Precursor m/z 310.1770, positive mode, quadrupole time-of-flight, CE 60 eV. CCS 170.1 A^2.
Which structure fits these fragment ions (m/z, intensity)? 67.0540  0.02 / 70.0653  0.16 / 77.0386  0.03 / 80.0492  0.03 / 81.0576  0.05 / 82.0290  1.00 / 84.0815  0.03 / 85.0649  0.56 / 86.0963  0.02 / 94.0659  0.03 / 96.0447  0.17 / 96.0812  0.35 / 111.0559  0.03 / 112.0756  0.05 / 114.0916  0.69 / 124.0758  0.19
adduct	[M+H]+
formula	C15H23N3O4
groups	amide, lactam, alcohol
smiles	CCCc1ncc(CNC(=O)CN2CCCCC(O)C2=O)o1
